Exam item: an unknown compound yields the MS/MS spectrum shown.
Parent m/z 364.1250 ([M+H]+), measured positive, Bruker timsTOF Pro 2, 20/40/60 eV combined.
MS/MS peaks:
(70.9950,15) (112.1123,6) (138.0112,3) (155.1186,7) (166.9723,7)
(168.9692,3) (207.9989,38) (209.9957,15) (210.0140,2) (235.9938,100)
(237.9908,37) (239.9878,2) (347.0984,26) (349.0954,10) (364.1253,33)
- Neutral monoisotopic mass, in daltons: 363.1172
- Composition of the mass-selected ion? C18H23ClN3OS+
- Key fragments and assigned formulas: 347.0984 C18H20ClN2OS+; 235.9938 C11H7ClNOS+; 207.9989 C10H7ClNS+
- Ion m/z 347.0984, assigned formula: C18H20ClN2OS+
- Characteristic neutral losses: H3N (ammonia) to 347.0984
- Formula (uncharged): C18H22ClN3OS
- What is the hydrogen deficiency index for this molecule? 9
- What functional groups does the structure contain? amide, primary amine, benzene ring, piperidine, thiazole, aryl chloride
- Inferred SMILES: Cc1nc(-c2cccc(Cl)c2)sc1C(=O)N1CCCC(C(C)N)C1
